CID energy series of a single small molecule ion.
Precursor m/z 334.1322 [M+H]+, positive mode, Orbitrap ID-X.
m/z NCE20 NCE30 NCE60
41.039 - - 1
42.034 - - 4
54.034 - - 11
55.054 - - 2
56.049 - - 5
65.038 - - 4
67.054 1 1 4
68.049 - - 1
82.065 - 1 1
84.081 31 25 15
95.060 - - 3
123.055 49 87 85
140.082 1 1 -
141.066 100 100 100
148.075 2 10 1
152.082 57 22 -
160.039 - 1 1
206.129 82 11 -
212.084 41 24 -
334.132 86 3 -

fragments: 212.084 C11H15ClNO+; 206.129 C11H16N3O+; 152.082 C7H10N3O+; 148.075 C9H10NO+; 123.055 C6H7N2O+; 84.081 C5H10N+; 54.034 C3H4N+
formula: C17H20ClN3O2
smiles: Cc1[nH]nc(C(=O)N2CCC(Oc3ccccc3Cl)CC2)c1C
